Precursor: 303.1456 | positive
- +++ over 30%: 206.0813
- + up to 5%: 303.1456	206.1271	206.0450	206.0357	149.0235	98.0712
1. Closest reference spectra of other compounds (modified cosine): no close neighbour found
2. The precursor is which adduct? [M+H]+
3. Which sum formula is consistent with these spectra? C15H18N4O3
4. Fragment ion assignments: 206.0813 C11H12NO3+; 149.0235 C8H5O3+
5. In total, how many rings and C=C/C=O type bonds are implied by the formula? 9
6. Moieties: amide, benzene ring
7. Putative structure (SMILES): Cc1nc(C)n(C(C)CNC(=O)c2ccc3c(c2)OCO3)n1
8. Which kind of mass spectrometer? Orbitrap ID-X
9. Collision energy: NCE 20%
